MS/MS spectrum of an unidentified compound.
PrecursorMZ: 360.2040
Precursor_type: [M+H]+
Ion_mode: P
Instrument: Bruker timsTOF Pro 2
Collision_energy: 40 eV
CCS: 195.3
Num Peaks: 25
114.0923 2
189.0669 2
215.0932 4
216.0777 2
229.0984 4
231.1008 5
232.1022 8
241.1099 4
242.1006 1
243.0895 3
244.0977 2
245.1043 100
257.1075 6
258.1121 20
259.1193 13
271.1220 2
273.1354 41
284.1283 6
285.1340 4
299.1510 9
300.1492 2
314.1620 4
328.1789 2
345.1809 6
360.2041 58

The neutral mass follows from [M+H]+ as 360.2040 - 1.0073 = 359.1967 Da.
40 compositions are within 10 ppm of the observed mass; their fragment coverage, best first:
C18H25N5O3 +2.7 ppm, 94%
C13H26ClN9O +5.1 ppm, 93%
C11H30FN7OS2 +8.3 ppm, 92%
C18H33NO2S2 +4.0 ppm, 91%
Parsimony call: C18H25N5O3 (+2.7 ppm, RDBE 9) beats C13H26ClN9O, which covers the fragments equally but needs more heteroatom kinds.
Going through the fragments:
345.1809 C17H23N5O3+, loss of a methyl radical (CH3)
299.1510 C16H19N4O2+, loss of C2H7NO
273.1354 C14H17N4O2+, loss of C4H9NO
259.1193 C13H15N4O2+, loss of C5H11NO
245.1043 C12H13N4O2+, loss of C6H13NO
Substructure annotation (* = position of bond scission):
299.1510 *CCN(CC*)c1cc(Nc2ccc(OC)cc2OC)ncn1
245.1043 *N(*)c1cc(Nc2ccc(OC)cc2OC)ncn1
Best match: 2-(4-{6-[(2,4-dimethoxyphenyl)amino]pyrimidin-4-yl}piperazin-1-yl)ethan-1-ol (C18H25N5O3), SMILES COc1ccc(Nc2cc(N3CCN(CCO)CC3)ncn2)c(OC)c1
